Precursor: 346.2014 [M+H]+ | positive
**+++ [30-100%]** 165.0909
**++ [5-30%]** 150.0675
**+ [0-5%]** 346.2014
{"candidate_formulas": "C20H27NO4 (+0.3 ppm), C13H27N7O2S (-1.7 ppm), C15H28ClN5O2 (+2.8 ppm), C21H28FNS (+4.3 ppm); 16 CHNOPSFCl formulas within 5 ppm", "formula": "C20H27NO4", "fragments": "165.0909 C10H13O2+; 150.0675 C9H10O2+", "class": "Benzenoids > Benzene and substituted derivatives > Methoxybenzenes", "smiles": "COc1ccc(CCNCC(O)COc2cccc(C)c2)cc1OC", "name": "Bevantolol", "instrument": "Orbitrap ID-X", "collision_energy": "30% (normalized)"}
